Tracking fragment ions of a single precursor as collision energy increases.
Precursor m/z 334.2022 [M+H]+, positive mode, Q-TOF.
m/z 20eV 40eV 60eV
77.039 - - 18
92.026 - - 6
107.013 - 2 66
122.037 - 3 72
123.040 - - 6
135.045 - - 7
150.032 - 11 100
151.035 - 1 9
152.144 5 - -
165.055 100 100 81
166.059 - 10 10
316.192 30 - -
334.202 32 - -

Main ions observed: 316.192 C19H26NO3+, 165.055 C9H9O3+, 122.037 C7H6O2+, 77.039 C6H5+. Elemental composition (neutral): C19H27NO4. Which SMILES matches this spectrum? COc1cccc(OC)c1C(=O)N1CCCC1C1CCCCC1O.
